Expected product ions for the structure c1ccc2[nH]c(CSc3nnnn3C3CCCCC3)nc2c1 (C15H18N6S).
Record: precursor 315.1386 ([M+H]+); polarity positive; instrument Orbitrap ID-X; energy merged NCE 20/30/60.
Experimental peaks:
tall, above 30% of base peak: 119.0601 [C7H7N2+]	163.0324 [C8H7N2S+]. medium, 5-30%: 131.0602 [C8H7N2+]	315.1387 [C15H19N6S+].
